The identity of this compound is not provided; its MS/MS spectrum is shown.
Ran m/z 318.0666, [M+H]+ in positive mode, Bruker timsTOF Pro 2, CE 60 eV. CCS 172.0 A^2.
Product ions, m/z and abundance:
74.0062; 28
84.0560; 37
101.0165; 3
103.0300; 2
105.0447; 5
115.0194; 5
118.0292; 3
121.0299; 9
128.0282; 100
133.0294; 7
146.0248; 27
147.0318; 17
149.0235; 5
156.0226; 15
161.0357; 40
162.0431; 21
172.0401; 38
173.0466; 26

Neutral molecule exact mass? 317.0583. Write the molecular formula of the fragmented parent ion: C13H12N5O3S+. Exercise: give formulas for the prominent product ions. 172.0401 C10H6NO2+; 161.0357 C8H5N2O2+; 128.0282 C4H6N3S+; 121.0299 C7H5O2+; 84.0560 C3H6N3+. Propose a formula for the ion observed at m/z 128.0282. C4H6N3S+. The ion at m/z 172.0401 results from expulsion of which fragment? C3H6N4OS. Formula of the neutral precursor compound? C13H11N5O3S. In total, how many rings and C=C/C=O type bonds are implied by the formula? 11. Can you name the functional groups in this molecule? thioether, benzene ring. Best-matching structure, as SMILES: Cn1cnnc1SCc1nc(-c2ccc3c(c2)OCO3)no1. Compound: 3-(1,3-dioxaindan-5-yl)-5-{[(4-methyl-4H-1,2,4-triazol-3-yl)sulfanyl]methyl}-1,2,4-oxadiazole.
